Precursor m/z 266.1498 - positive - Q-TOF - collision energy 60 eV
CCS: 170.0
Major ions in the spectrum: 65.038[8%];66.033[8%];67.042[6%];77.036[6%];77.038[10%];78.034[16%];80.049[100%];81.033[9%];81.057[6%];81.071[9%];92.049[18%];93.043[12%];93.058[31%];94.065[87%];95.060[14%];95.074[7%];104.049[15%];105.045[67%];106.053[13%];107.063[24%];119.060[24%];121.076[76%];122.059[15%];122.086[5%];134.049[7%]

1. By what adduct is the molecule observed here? [M+H]+
2. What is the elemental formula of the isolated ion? C13H20N3O3+
3. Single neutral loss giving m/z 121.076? C6H11NO3
4. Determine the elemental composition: C13H19N3O3
5. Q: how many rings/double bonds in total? 6
6. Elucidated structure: O=C(C1CC1c1cnn(C)c1)N(C)C1COCC1O
7. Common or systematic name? (1R,2R)-N-[(3R,4S)-4-hydroxyoxolan-3-yl]-N-methyl-2-(1-methyl-1H-pyrazol-4-yl)cyclopropane-1-carboxamide
